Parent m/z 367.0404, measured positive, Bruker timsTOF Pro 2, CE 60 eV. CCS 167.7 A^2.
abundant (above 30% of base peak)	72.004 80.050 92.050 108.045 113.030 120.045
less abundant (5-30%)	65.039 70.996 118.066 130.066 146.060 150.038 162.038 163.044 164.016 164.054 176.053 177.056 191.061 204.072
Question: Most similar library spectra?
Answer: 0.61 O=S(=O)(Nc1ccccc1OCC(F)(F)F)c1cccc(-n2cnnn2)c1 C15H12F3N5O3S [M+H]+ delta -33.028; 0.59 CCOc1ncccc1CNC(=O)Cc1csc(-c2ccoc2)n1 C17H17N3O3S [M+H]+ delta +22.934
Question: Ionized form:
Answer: [M+H]+
Question: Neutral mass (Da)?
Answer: 366.0320
Question: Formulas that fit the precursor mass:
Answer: C16H7FN6O2S (-1.1 ppm), C13H13F3N2O3S2 (+3.2 ppm), C11H17ClF2O7S (-5.6 ppm); 172 CHNOPSFCl formulas within 10 ppm
Question: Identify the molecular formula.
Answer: C13H13F3N2O3S2
Question: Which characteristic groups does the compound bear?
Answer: aniline nitrogen, sulfonamide, benzene ring, thiazole, trifluoromethyl
Question: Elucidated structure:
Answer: Cc1nc(C)c(S(=O)(=O)Nc2ccccc2OCC(F)(F)F)s1
